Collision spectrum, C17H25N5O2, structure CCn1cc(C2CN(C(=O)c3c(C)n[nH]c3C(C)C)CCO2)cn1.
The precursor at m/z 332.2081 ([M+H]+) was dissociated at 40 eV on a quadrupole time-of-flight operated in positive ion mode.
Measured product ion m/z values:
strong (>30%): 151.087
medium (5-30%): 95.025 123.056 123.092 133.077
weak (<5%): 83.061 95.061 109.077 136.061 139.087 182.129
